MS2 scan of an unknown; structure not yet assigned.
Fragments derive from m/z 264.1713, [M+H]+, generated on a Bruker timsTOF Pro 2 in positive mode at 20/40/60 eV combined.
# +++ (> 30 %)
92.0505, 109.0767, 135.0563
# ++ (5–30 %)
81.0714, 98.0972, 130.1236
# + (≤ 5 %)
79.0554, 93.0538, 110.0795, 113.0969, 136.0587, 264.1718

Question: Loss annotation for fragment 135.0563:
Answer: C7H15NO
Question: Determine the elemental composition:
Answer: C14H21N3O2
Question: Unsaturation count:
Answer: 6
Question: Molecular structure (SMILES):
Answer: COC1CCCCC1NC(=O)NCc1ccccn1
